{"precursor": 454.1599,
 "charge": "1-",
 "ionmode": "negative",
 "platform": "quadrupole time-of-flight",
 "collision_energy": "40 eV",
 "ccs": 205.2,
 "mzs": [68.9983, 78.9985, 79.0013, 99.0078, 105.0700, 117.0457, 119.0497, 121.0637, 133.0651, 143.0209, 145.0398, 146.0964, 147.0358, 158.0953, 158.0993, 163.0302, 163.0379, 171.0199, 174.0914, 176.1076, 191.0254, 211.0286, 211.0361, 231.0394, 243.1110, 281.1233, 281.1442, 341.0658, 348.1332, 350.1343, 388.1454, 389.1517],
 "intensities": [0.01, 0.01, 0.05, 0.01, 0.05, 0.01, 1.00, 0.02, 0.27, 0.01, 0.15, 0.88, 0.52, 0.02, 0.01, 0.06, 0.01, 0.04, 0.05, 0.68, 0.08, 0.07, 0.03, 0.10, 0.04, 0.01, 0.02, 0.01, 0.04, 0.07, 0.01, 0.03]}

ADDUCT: [M+HCOO]-
FORMULA: C20H22F3N3O3
SMILES: CC1(c2ccccc2)CN(C(=O)NCc2cccnc2OCC(F)(F)F)CCO1
